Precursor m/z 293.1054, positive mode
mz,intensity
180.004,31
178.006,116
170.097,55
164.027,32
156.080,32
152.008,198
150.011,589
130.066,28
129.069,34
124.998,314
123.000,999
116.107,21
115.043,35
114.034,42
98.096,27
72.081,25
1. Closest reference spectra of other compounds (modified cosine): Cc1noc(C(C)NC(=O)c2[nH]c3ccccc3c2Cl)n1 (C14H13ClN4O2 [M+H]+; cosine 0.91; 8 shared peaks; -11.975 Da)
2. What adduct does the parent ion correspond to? [M+H]+
3. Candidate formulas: C15H17ClN2O2 (+0.9 ppm), C12H21Cl2F3 (+3.0 ppm), C16H20OS2 (+8.8 ppm); 41 CHNOPSFCl formulas within 10 ppm
4. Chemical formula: C15H17ClN2O2
5. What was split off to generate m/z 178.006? C6H13NO
6. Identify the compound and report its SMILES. CC1(C)CN(C(=O)c2[nH]c3ccccc3c2Cl)CCO1
7. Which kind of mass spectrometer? Bruker timsTOF Pro 2
8. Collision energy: 60 eV
9. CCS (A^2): 164.2
